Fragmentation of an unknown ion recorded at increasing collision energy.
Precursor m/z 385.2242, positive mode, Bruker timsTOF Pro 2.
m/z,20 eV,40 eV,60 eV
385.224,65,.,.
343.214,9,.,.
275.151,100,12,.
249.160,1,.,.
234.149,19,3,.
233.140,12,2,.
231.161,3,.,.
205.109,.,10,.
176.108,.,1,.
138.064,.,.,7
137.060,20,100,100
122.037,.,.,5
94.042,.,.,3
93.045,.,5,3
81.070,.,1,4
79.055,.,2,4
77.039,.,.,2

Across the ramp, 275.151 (C14H19N4O2+) is the base peak at the low end and 137.060 (C8H9O2+) at the high end.
Adduct	[M+H]+
Fragments	275.151 C14H19N4O2+; 234.149 C14H20NO2+; 233.140 C12H17N4O+; 137.060 C8H9O2+
Formula	C21H28N4O3
Smiles	CCc1cc(C)c(C(=O)N2CCCC(N(Cc3cncnc3)C(C)=O)CC2)o1
